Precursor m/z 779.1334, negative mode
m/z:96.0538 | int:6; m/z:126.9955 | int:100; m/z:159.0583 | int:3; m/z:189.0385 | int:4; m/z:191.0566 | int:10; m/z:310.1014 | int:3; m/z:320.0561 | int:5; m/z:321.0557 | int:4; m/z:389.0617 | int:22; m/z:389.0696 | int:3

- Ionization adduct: [2M-H]-
- State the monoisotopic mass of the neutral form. 390.0707
- Neutral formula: C15H14ClF3N4O3
- Substructure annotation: carboxylic acid, tertiary amine, benzene ring, trifluoromethyl, aryl chloride
- Connectivity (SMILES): O=C(O)c1ccc(OCCN2CCn3c(nnc3C(F)(F)F)C2)c(Cl)c1
- Instrument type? Bruker timsTOF Pro 2
- Which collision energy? 60 eV
- CCS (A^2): 272.2
